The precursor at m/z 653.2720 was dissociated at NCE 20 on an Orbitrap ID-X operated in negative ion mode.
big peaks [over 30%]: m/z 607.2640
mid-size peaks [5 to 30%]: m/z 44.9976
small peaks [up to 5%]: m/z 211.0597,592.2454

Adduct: [M+HCOO]-. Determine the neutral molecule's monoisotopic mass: 608.2734. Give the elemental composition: C33H40N2O9. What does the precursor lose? CH2O2 (formic acid from the adduct) to 607.2640. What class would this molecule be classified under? Alkaloids and derivatives > Yohimbine alkaloids. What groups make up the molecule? ester, methoxy, tertiary amine, benzene ring, indole, piperidine. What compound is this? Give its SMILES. c12c([nH]c3cc(OC)ccc13)C1CC3C(CC(OC(=O)c4cc(OC)c(OC)c(OC)c4)C(OC)C3C(=O)OC)CN1CC2. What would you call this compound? reserpine. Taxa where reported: Rauvolfia serpentina, Rauvolfia verticillata, Alstonia constricta, Vinca minor and 10 more.
